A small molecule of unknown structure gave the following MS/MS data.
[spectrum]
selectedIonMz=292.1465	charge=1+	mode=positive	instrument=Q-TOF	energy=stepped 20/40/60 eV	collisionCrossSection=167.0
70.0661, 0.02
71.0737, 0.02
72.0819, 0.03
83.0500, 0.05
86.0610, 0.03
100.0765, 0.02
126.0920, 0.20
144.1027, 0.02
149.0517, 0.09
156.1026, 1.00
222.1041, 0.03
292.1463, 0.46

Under [M+H]+, neutral M equals 292.1465 - 1.0073 = 291.1392 Da.
Mass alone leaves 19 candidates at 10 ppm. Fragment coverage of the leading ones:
C12H19F2N3O3 -0.8 ppm, 83%
C16H22NO2P +1.4 ppm, 83%
C13H23FNO3P -2.5 ppm, 83%
C15H18FN3O2 +3.2 ppm, 89%
C10H21N5O3S +9.3 ppm, 84%
Since C15H18FN3O2 explains more fragment intensity than any rival, it was chosen (+3.2 ppm, RDBE 8).
Identify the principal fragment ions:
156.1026 C8H14NO2+, loss of C7H5FN2
149.0517 C8H6FN2+, loss of C7H13NO2
126.0920 C7H12NO+, loss of C8H7FN2O
86.0610 C4H8NO+, loss of C11H11FN2O
83.0500 C5H7O+, loss of C10H12FN3O
Which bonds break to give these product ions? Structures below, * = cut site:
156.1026 *CN1CCOC2(CCOC2)C1
149.0517 *Cc1nc2c(F)cccc2[nH]1
83.0500 *CC1(*)CCOC1
Formula C15H18FN3O2 - structure Fc1cccc2[nH]c(CN3CCOC4(CCOC4)C3)nc12.
